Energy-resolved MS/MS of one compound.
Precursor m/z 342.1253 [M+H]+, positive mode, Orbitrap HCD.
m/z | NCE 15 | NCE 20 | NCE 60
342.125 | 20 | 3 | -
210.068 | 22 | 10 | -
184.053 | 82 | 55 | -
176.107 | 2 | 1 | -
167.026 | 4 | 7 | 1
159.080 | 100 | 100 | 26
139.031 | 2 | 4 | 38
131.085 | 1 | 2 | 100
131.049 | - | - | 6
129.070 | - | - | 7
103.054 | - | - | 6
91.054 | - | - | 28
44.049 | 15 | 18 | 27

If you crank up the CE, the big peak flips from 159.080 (C11H11O+) to 131.085 (C10H11+).
Top-ranked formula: C20H20ClNO2. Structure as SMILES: CC(Cc1cc2ccccc2o1)NC(=O)CCc1cccc(Cl)c1.
